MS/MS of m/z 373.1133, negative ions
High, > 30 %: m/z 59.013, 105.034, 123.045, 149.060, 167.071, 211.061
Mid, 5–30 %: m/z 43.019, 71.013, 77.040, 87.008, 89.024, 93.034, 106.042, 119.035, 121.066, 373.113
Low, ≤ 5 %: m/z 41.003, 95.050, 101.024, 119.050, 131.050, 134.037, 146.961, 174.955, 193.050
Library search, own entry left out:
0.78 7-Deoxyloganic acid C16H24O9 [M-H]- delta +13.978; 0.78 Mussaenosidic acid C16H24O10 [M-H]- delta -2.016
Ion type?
[M-H]-
What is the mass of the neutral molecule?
374.1213
Which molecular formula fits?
C16H22O10
Best-matching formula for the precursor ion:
C16H21O10-
Determine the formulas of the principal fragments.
149.060 C9H9O2-; 123.045 C7H7O2-; 105.034 C7H5O-
Which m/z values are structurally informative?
59.013 = acetate or sugar cross-ring ion
Likely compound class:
Terpene glycosides
Biosynthetic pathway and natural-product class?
Terpenoids / Monoterpenoids / Iridoids monoterpenoids
Compound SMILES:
O=C(O)C1=COC(OC2OC(CO)C(O)C(O)C2O)C2C(CO)=CCC12
Q: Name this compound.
Geniposidic acid
Instrument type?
Orbitrap ID-X, MSn scans merged into one pseudo-MS2
Energy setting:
stepped or merged NCE 20/30/40/60
